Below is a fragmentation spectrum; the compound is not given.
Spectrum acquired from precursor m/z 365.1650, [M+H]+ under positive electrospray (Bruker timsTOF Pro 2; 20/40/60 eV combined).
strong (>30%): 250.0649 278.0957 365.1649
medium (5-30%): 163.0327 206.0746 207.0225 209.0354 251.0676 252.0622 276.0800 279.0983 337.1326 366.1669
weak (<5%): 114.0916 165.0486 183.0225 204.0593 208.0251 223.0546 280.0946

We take [M+H]+, so the intact neutral weighs 365.1650 - 1.0073 = 364.1577 Da.
The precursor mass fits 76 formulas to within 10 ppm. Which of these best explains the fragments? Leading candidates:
C15H18F2N8O +1.5 ppm, 74%
C11H23F3N4O6 +2.1 ppm, 73%
C17H24N4O3S +2.2 ppm, 76%
C16H26ClFN2O4 +3.3 ppm, 74%
C15H26FN2O5P +3.8 ppm, 73%
The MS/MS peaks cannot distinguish C17H24N4O3S from C15H18F2N8O. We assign C17H24N4O3S (+2.2 ppm error, RDBE 8).
Top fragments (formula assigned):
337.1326 C15H21N4O3S+, loss of ethylene (C2H4)
278.0957 C13H16N3O2S+, loss of C4H9NO
276.0800 C13H14N3O2S+, loss of C4H11NO
250.0649 C11H12N3O2S+, loss of C6H13NO
207.0225 C9H7N2O2S+, loss of C8H18N2O
206.0746 C10H12N3S+, loss of C7H13NO3
204.0593 C10H10N3S+, loss of C7H15NO3
163.0327 C8H7N2S+, loss of C9H18N2O3
114.0916 C6H12NO+, loss of C11H13N3O2S
These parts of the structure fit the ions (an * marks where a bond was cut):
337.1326 *OC(=O)c1sc2nc(C)nc(N3CCN(CCO)CC3)c2c1C
250.0649 *N(*)c1nc(C)nc2sc(C(=O)OCC)c(C)c12
207.0225 *OC(=O)c1sc2nc(C)nc(*)c2c1C
163.0327 *c1sc2nc(C)nc(*)c2c1C
We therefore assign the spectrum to CCOC(=O)c1sc2nc(C)nc(N3CCN(CCO)CC3)c2c1C, a compound of formula C17H24N4O3S.
